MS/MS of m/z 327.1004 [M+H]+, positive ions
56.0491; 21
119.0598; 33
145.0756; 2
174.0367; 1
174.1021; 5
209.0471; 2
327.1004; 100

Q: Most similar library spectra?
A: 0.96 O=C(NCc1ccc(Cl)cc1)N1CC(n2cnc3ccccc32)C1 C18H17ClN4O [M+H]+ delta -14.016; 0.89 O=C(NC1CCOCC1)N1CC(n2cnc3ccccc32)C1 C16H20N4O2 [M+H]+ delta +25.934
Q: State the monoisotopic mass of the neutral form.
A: 326.0934
Q: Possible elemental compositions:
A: C9H16ClF5N4O (-0.5 ppm), C17H15ClN4O (-1.0 ppm), C9H17Cl2FN8 (-1.8 ppm), C14H21ClF2O2S (+3.8 ppm); 35 CHNOPSFCl formulas within 5 ppm
Q: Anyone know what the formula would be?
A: C17H15ClN4O
Q: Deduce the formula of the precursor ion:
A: C17H16ClN4O+
Q: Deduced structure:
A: O=C(Nc1cccc(Cl)c1)N1CC(n2cnc3ccccc32)C1
Q: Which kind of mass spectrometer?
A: Orbitrap ID-X
Q: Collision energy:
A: NCE 20%
